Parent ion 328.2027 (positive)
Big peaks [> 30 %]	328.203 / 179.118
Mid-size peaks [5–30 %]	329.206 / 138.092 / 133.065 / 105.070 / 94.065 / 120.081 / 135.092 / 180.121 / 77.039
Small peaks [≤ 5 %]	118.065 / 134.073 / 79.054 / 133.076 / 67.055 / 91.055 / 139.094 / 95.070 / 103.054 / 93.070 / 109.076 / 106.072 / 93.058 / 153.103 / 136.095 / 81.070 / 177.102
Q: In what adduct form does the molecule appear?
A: [M+H]+
Q: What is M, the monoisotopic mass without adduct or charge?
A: 327.1947
Q: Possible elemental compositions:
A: C19H25N3O2 (+2.3 ppm), C18H30ClNO2 (-3.3 ppm), C14H25F4N3O (+6.3 ppm), C17H24F3N3 (+9.8 ppm); 27 CHNOPSFCl formulas within 10 ppm
Q: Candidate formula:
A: C19H25N3O2
Q: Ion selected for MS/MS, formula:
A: C19H26N3O2+
Q: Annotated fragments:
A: 179.118 C10H15N2O+, 138.092 C8H12NO+, 135.092 C8H11N2+, 133.065 C9H9O+, 120.081 C8H10N+, 118.065 C8H8N+, 105.070 C8H9+, 77.039 C6H5+
Q: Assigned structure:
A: Cc1cccc(C)c1C(=O)NC1CCc2c(nc(C)n2CCO)C1
Q: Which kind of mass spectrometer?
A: Bruker timsTOF Pro 2
Q: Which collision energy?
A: 20/40/60 eV combined
Q: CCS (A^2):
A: 179.7
